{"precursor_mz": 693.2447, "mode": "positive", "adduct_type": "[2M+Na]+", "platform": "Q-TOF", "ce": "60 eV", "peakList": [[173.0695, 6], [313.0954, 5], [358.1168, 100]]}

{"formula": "C19H17N3O3", "rdbe": "13", "groups": "amide, benzene ring, pyridine", "smiles": "NC(=O)C(NC(=O)Cc1cc2ccccc2[nH]c1=O)c1ccccc1"}
